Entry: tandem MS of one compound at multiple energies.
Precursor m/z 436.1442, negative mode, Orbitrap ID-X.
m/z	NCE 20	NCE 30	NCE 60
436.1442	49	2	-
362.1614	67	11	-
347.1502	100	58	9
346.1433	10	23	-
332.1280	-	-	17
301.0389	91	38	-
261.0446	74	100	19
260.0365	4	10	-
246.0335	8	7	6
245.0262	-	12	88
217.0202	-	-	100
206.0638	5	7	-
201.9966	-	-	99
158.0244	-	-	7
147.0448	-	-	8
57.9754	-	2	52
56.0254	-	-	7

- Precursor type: [M-H]-
- Assign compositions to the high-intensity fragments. 301.0389 C13H9N4O3S-; 261.0446 C11H9N4O2S-; 57.9754 CNS-
- So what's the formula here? C22H23N5O3S
- Elucidated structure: COc1cccc2cc(-c3nnc(SCC(=O)Nc4ccccc4C(C)C)n3N)oc12
